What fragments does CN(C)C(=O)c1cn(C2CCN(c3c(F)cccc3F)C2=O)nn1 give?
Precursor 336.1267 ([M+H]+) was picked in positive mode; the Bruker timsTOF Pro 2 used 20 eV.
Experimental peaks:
strong (>30%): 196.0573 [C10H8F2NO+] 263.0631
medium (5-30%): 235.0684 336.1274 [C15H16F2N5O2+] 264.1306
weak (<5%): 308.1187
CCS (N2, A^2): 176.7
